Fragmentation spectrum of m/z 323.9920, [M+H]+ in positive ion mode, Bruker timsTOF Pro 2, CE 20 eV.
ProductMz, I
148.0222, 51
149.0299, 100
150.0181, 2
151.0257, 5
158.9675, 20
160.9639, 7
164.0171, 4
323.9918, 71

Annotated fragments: 158.9675 C6H4ClOS+, 149.0299 C8H7NS+, 148.0222 C8H6NS+. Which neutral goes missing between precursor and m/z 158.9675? C8H7NOS. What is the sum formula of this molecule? C14H10ClNO2S2. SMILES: O=S(=O)(Cc1nc2ccccc2s1)c1ccc(Cl)cc1. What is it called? 2-[(4-chlorobenzenesulfonyl)methyl]-1,3-benzothiazole.
